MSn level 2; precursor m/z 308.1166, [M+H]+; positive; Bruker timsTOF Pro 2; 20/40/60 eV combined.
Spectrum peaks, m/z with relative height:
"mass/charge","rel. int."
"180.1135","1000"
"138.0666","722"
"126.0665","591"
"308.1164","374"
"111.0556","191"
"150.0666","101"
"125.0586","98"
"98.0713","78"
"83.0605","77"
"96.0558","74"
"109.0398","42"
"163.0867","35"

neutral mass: 307.1088
precursor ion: C15H19ClN3O2+
formula: C15H18ClN3O2
rdbe: 8
smiles: CCC(CNc1nccn(C)c1=O)Oc1ccccc1Cl
